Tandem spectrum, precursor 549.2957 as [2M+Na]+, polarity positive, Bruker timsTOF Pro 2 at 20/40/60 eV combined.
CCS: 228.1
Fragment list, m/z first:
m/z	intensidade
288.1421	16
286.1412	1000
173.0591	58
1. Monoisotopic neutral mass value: 263.1521
2. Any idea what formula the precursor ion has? C30H42N2NaO6+
3. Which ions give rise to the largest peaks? 286.1412 C15H21NNaO3+, 173.0591 C11H9O2+
4. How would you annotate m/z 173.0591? C11H9O2+
5. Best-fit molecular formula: C15H21NO3
6. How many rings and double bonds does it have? 6
7. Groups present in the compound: carboxylic acid; amide; benzene ring
8. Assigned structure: Cc1ccccc1CC(=O)NC(C(=O)O)C(C)(C)C
9. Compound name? (2S)-3,3-dimethyl-2-[2-(2-methylphenyl)acetamido]butanoic acid
